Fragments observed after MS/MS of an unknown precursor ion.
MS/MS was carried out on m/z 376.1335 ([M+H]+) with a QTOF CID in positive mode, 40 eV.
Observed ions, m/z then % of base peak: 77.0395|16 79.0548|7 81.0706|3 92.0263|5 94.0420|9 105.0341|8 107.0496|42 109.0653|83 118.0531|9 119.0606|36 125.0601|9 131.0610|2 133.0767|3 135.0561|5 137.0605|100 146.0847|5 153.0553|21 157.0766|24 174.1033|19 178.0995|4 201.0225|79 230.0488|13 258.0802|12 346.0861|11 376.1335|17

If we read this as [M+H]+, the neutral should be 376.1335 - 1.0073 = 375.1262 Da.
Of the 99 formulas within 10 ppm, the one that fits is C18H21N3O4S (+2.5 ppm, RDBE 10).
Product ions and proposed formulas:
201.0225 C8H9O4S+, loss of C10H13N3
174.1033 C10H12N3+, loss of C8H10O4S
157.0766 C10H9N2+, loss of C8H13NO4S
137.0605 C8H9O2+, loss of C10H13N3O2S
119.0606 C7H7N2+, loss of C11H15NO4S
109.0653 C7H9O+, loss of C11H13N3O3S
107.0496 C7H7O+, loss of C11H15N3O3S
Product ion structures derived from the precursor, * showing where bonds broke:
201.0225 *S(=O)(=O)c1cc(OC)ccc1OC
174.1033 *NCCCn1cnc2ccccc21
157.0766 *CCCn1cnc2ccccc21
137.0605 *c1cc(OC)ccc1OC
The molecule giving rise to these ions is COc1ccc(OC)c(S(=O)(=O)NCCCn2cnc3ccccc32)c1 (C18H21N3O4S).
